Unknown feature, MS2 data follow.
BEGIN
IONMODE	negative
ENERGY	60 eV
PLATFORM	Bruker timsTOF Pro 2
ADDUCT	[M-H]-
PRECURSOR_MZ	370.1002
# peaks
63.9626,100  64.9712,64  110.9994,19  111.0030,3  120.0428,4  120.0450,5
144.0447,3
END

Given [M-H]-, one obtains M = 370.1002 + 1.0073 = 371.1075 Da.
Taking C16H22ClN3O3S from the 119 candidates at 10 ppm (+1.2 ppm error, RDBE 7).
Main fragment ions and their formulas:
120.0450 C7H6NO-, loss of C9H15ClN2O2S
110.9994 C6H4Cl-, loss of C10H17N3O3S
64.9712 HO2S-, loss of C16H20ClN3O
63.9626 O2S-, loss of C16H21ClN3O
Putative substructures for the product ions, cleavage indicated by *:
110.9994 *c1cccc(Cl)c1
With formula C16H22ClN3O3S, the structure that explains the spectrum is C1CC(NS(=O)(=O)C2CN(C(=O)c3cccc(Cl)c3)C2)CCN1C.
